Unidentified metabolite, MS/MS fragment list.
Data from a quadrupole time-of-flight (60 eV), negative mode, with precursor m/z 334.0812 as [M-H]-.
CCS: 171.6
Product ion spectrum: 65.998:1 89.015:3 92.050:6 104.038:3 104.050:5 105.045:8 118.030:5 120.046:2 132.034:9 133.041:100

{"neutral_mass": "335.0882", "precursor_ion": "C16H11F3N3O2-", "fragments": "133.041 C7H5N2O-; 118.030 C7H4NO-; 105.045 C6H5N2-; 104.050 C7H6N-; 92.050 C6H6N-", "formula": "C16H12F3N3O2", "rdbe": "11", "groups": "amide; nitrile; benzene ring; pyridine; trifluoromethyl", "smiles": "Cc1ccn(CC(=O)Nc2ccccc2C(F)(F)F)c(=O)c1C#N"}
